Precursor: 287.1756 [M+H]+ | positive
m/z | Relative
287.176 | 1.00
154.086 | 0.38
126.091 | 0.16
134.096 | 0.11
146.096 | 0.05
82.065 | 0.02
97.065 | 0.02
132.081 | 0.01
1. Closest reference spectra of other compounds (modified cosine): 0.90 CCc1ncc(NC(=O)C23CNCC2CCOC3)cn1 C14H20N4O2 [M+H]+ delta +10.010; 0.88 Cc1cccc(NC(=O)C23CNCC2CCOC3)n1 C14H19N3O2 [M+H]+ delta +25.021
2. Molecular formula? C17H22N2O2
3. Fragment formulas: 154.086 C8H12NO2+; 134.096 C9H12N+; 126.091 C7H12NO+
4. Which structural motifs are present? amide; secondary amine; benzene ring; pyrrolidine
5. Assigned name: rac-2-[(3aR,7aR)-octahydropyrano[3,4-c]pyrrole-3a-carbonyl]-1,2,3,4-tetrahydroisoquinoline
6. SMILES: O=C(N1CCc2ccccc2C1)C12CNCC1CCOC2
7. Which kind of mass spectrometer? Orbitrap ID-X
8. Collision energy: NCE 20%
